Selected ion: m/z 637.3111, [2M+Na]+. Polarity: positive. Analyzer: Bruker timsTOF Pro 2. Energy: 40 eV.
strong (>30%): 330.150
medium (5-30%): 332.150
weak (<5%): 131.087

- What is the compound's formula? C17H25NO2S
- Assigned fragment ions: 330.150 C17H25NNaO2S+; 131.087 C10H11+
- List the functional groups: sulfonamide, benzene ring
- Assigned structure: O=S(=O)(CC1CCCCC1)NC(c1ccccc1)C1CC1
- Compound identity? 1-cyclohexyl-N-[cyclopropyl(phenyl)methyl]methanesulfonamide
